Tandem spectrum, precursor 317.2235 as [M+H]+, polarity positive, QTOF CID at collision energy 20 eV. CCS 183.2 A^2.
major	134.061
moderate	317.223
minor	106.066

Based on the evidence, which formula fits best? C19H28N2O2. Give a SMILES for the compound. CCOC1CC(NC(=O)CCc2ccccn2)C12CCCCC2. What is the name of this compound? N-{3-ethoxyspiro[3.5]nonan-1-yl}-3-(pyridin-2-yl)propanamide.
